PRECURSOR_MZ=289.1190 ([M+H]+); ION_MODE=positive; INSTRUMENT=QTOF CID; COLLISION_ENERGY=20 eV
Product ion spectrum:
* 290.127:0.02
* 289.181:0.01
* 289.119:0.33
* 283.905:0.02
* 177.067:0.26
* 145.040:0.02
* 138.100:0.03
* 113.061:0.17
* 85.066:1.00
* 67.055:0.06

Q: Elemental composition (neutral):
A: C15H16N2O4
Q: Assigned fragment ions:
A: 177.067 C9H9N2O2+, 85.066 C5H9O+, 67.055 C5H7+
Q: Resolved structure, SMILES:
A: COC(=O)c1ccc(-c2noc(C3CCOCC3)n2)cc1
